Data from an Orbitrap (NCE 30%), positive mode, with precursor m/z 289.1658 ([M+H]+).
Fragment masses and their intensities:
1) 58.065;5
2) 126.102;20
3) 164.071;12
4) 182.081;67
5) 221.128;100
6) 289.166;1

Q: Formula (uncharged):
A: C15H20N4O2
Q: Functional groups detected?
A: amide; pyridine; pyrazole
Q: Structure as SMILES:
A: CCc1[nH]c(=O)c(C(=O)N(C)CCn2cccn2)cc1C
